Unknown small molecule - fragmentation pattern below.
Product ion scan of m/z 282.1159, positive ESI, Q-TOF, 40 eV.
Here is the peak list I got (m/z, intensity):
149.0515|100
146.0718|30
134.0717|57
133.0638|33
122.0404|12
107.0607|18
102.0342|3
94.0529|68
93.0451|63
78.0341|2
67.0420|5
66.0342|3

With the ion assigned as [M+H]+, the free molecule has mass 282.1159 - 1.0073 = 281.1086.
23 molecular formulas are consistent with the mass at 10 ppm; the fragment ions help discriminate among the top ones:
C12H13F2N5O -0.7 ppm, 100%
C14H17ClFN3 -3.1 ppm, 100%
C15H12FN5 +3.4 ppm, 100%
Parsimony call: C15H12FN5 (+3.4 ppm, RDBE 12) beats C12H13F2N5O, which covers the fragments equally but needs more heteroatom kinds.
Fragment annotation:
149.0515 C8H6FN2+, loss of C7H7N3
146.0718 C8H8N3+, loss of C7H5FN2
134.0717 C7H8N3+, loss of C8H5FN2
133.0638 C7H7N3+, loss of C8H6FN2
122.0404 C7H5FN+, loss of C8H8N4
Candidate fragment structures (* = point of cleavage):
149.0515 *CNc1cccc(F)c1C#N
146.0718 *CCc1nnc2ccccn12
134.0717 *Cc1nnc2ccccn12
133.0638 *Cc1nnc2ccccn12
Solution: 2-fluoro-6-[(2-{[1,2,4]triazolo[4,3-a]pyridin-3-yl}ethyl)amino]benzonitrile (C15H12FN5), SMILES N#Cc1c(F)cccc1NCCc1nnc2ccccn12.
